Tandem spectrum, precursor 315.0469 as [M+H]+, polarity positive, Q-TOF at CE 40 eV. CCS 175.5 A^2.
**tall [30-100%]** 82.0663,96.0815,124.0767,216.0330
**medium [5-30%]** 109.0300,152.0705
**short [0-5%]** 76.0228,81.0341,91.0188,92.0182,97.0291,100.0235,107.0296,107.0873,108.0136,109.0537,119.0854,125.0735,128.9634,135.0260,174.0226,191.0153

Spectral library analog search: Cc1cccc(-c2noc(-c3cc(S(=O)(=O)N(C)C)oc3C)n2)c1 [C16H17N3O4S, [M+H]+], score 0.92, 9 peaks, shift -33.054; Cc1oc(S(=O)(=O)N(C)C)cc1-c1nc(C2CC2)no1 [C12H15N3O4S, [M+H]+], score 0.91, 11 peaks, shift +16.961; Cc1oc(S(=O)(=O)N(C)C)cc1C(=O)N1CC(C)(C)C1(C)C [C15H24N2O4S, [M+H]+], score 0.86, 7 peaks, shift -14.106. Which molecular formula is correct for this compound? C12H14N2O4S2. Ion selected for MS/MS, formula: C12H15N2O4S2+. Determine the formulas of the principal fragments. 216.0330 C8H10NO4S+; 109.0300 C6H5O2+; 82.0663 C5H8N+. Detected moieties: amide; sulfonamide; furan; thiophene. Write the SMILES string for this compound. Cc1oc(S(=O)(=O)N(C)C)cc1C(=O)Nc1ccsc1.
